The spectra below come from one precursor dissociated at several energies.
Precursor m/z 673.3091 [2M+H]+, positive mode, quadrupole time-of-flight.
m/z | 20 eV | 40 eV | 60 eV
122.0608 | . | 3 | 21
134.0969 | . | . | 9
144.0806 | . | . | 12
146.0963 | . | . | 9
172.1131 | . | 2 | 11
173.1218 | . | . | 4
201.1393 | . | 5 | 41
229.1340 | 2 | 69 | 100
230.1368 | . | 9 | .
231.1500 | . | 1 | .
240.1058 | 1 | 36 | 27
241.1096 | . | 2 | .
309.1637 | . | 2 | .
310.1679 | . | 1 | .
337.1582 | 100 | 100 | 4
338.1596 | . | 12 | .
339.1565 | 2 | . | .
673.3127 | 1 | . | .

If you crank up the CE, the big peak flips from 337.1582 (C17H25N2O3S+) to 229.1340 (C14H17N2O+).
Major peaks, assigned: 337.1582 C17H25N2O3S+, 240.1058 C12H18NO2S+, 229.1340 C14H17N2O+, 201.1393 C13H17N2+, 172.1131 C12H14N+, 144.0806 C10H10N+, 122.0608 C7H8NO+
Which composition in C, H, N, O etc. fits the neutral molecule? C17H24N2O3S
Annotated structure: CC(C)S(=O)(=O)Cc1cccc(NC2CCN(C3CC3)C2=O)c1
